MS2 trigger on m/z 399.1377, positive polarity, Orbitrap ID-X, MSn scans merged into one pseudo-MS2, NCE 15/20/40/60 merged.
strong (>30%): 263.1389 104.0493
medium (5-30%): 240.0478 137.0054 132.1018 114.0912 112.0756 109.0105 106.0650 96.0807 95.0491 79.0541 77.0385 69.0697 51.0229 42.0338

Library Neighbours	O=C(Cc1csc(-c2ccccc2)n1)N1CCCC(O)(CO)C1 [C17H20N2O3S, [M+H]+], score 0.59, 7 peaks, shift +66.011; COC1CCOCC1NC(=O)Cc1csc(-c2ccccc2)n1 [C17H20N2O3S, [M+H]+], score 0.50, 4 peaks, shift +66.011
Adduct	[M+H]+
Neutral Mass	398.1300
Formula	C21H22N2O4S
Fragments	240.0478 C14H10NOS+; 132.1018 C6H14NO2+; 114.0912 C6H12NO+; 104.0493 C7H6N+; 96.0807 C6H10N+
Diagnostic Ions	77.0385 = phenyl
Smiles	O=C(C(c1ccccc1)n1sc2ccccc2c1=O)N1CC(CO)C(CO)C1
